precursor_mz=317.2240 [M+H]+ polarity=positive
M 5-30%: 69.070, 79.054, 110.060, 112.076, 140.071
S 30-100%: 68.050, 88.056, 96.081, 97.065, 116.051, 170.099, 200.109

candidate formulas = C18H33ClO2 (-0.6 ppm), C16H29FN2O3 (+1.6 ppm), C19H28N2O2 (+5.2 ppm), C14H26F2N6 (-6.3 ppm), C9H26F2N8O2 (+6.5 ppm); 13 CHNOPSFCl formulas within 10 ppm
formula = C16H29FN2O3
fragments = 200.109 C10H15FNO2+, 97.065 C6H9O+, 88.056 C4H7FN+
name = [1-(1-tert-butyl-3-fluoropyrrolidine-3-carbonyl)-4-methoxypiperidin-4-yl]methanol
smiles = COC1(CO)CCN(C(=O)C2(F)CCN(C(C)(C)C)C2)CC1
instrument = Bruker timsTOF Pro 2
collision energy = 60 eV
ccs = 176.6
